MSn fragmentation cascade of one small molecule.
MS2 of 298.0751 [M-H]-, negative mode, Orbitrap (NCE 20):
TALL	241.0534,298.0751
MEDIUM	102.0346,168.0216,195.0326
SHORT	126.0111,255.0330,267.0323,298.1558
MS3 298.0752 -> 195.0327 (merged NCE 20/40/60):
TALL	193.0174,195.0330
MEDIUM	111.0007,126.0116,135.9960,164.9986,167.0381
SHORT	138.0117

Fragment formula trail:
C16H13ClN3O- -(C7H5N)-> C9H8ClN2O-
FORMULA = C16H14ClN3O
SMILES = CNC(=O)c1cc(Cl)ccc1NCc1ccc(C#N)cc1
